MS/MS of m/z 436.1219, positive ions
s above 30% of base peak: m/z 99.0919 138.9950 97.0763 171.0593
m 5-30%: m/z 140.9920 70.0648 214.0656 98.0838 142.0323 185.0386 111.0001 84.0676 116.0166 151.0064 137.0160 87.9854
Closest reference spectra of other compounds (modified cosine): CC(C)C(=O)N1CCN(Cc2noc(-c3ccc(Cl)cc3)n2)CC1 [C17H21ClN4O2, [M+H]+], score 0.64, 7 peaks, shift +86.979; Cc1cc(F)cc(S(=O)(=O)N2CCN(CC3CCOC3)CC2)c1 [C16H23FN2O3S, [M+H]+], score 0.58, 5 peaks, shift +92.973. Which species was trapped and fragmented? [M+H]+. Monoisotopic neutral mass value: 435.1132. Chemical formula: C19H22ClN5O3S. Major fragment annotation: 171.0593 C7H11N2OS+; 99.0919 C5H11N2+; 97.0763 C5H9N2+. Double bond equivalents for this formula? 11. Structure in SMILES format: C1CN(C(=O)CSc2nnc(-c3ccccc3Cl)o2)CCN1CC(=O)NC1CC1. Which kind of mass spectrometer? Bruker timsTOF Pro 2. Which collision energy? 60 eV. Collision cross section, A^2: 198.5.
